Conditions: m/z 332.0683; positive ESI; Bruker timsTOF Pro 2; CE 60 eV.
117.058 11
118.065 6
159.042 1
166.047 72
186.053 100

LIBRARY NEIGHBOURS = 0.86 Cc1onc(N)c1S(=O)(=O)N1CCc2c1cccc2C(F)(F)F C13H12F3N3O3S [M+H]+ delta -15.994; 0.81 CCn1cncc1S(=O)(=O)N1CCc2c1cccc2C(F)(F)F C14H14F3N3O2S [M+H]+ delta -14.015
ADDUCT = [M+H]+
NEUTRAL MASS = 331.0602
CANDIDATE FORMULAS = C9H15ClF5NO4 (+0.1 ppm), C8H16ClFN5O4P (-0.7 ppm), C13H12F3N3O2S (+2.4 ppm), C11H6FN9O3 (+9.8 ppm); 86 CHNOPSFCl formulas within 10 ppm
FORMULA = C13H12F3N3O2S
SMILES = Cn1cnc(S(=O)(=O)N2CCc3c2cccc3C(F)(F)F)c1
